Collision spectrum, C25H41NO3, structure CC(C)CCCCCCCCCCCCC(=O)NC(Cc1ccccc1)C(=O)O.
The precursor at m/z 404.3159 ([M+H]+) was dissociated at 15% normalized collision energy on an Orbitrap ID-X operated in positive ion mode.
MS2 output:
120.081[26][C8H10N+] 166.086[100][C9H12NO2+] 180.103[13][C10H14NO2+] 404.318[14][C25H42NO3+]
